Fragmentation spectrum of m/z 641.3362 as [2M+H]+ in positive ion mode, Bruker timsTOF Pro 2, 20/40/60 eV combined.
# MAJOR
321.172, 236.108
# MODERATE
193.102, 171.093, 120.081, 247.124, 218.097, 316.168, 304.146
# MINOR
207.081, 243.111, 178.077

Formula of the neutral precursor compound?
C19H20N4O
Resolved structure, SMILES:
NCc1cccc(CNC(=O)C(c2ccccc2)n2cccn2)c1
